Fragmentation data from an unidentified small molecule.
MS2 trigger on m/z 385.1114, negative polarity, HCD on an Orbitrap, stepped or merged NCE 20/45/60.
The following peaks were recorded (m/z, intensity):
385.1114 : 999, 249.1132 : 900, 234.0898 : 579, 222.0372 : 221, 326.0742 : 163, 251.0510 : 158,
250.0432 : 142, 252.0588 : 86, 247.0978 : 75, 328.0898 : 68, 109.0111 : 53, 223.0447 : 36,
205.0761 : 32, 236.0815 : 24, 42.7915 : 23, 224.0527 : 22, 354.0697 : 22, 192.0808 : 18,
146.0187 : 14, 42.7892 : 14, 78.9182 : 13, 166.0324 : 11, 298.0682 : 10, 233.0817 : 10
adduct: [M-H]-
formula: C22H18N4OS
name: Axitinib
smiles: c1c(Sc2ccccc2C(=O)NC)ccc2c(C=Cc3ccccn3)n[nH]c12
